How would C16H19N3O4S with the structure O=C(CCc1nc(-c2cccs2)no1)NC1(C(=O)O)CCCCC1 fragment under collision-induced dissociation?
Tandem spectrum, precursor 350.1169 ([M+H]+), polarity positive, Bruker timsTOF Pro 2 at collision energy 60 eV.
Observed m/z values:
72.0447(12) (C3H6NO+)
79.0544(18) (C6H7+)
81.0701(58) (C6H9+)
98.0972(90) (C6H12N+)
100.0224(36)
100.0398(16) (C4H6NO2+)
110.0065(42)
125.0179(23) (C5H5N2S+)
134.0067(15)
136.0222(100)
151.0344(11) (C7H7N2S+)
179.0283(23) (C8H7N2OS+)
CCS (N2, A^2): 181.4
